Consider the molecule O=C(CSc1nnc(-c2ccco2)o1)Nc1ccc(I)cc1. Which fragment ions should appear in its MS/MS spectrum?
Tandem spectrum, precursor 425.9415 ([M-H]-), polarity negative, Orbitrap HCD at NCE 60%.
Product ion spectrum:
<masses>41.9980 57.9752 79.0184 107.0247 115.9807 126.9046 135.0196 166.9917 242.9424 283.9326</masses>
<heights>40 79 49 4 2 45 35 15 100 4</heights>
<assignment>"CNO-" "CNS-" "" "C5H3N2O-" "" "I-" "C6H3N2O2-" "C6H3N2O2S-" "" ""</assignment>
